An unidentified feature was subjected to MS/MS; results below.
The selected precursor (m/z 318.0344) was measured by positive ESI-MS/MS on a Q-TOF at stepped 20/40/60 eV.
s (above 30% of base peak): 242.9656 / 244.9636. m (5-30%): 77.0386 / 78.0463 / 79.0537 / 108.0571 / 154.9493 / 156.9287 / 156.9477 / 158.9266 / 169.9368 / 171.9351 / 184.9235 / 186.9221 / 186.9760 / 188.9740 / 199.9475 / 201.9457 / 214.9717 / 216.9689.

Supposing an [M+H]+ ion, M works out to 318.0344 - 1.0073 = 317.0271 Da.
Elemental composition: C12H16BrNO4, +2.7 ppm, RDBE 5.
Candidate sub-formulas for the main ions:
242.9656 C9H8BrO3+, loss of C3H9NO
214.9717 C8H8BrO2+, loss of C4H9NO2
199.9475 C7H5BrO2+, loss of C5H12NO2
186.9760 C7H8BrO+, loss of C5H9NO3
169.9368 C6H3BrO+, loss of C6H14NO3
154.9493 C6H4Br+, loss of C6H13NO4
108.0571 C7H8O+, loss of C5H9BrNO3
77.0386 C6H5+, loss of C6H12BrNO4; phenyl
Spectrum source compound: OCCCNC(=O)c1cc(OC)c(Br)c(OC)c1, C12H16BrNO4.
